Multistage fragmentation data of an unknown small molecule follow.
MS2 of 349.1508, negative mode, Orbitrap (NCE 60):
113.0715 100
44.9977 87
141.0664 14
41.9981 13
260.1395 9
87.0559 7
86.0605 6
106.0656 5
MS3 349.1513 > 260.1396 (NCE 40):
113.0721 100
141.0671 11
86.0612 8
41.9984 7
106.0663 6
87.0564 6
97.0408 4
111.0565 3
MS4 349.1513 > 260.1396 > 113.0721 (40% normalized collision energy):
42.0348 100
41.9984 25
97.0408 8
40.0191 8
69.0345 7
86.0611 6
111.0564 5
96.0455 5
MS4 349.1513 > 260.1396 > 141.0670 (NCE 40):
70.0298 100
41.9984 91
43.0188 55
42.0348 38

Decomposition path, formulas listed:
C16H21N4O5- -(C2H3NO3)-> C14H18N3O2- -(C9H9NO)-> C5H9N2O-
C16H21N4O5- -(C2H3NO3)-> C14H18N3O2- -(C8H9N)-> C6H9N2O2-
Note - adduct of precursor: [M+HCOO]-
What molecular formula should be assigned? C15H20N4O3
In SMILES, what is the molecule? Cc1ccc(N2CCC(NC(=O)C(C)NC(N)=O)C2=O)cc1
